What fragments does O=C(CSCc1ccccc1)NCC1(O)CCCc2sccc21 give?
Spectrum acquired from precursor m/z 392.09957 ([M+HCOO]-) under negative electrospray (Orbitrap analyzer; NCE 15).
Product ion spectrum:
* mass 44.99766 int 90
* mass 206.06447 int 2 annotation C11H12NOS-
* mass 224.07416 int 33 annotation C11H14NO2S-
* mass 255.03809 int 7 annotation C11H13NO2S2-
* mass 312.10577 int 4
* mass 346.09320 int 100 annotation C18H20NO2S2-
* mass 392.09930 int 2
